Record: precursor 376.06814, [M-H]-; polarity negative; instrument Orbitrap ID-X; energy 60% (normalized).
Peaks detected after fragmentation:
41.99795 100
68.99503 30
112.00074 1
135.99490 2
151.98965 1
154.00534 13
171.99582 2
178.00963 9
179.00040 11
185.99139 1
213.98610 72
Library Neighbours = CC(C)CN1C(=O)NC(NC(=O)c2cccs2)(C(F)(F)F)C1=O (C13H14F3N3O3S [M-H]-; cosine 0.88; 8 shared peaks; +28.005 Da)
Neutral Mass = 377.0754
Candidate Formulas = C15H15ClF3N3O3 (0.0 ppm), C14H16FNO10 (-1.1 ppm), C9H18F6N3O2PS (-2.0 ppm), C11H19ClF6NO2P (+2.1 ppm), C18H17ClFN3OS (-2.8 ppm); 73 CHNOPSFCl formulas within 5 ppm
Formula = C15H15ClF3N3O3
Precursor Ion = C15H14ClF3N3O3-
Fragments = 41.99795 CNO-
Smiles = CCCCN1C(=O)NC(NC(=O)c2cccc(Cl)c2)(C(F)(F)F)C1=O
Name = N-[1-butyl-2,5-dioxo-4-(trifluoromethyl)-4-imidazolidinyl]-3-chlorobenzamide
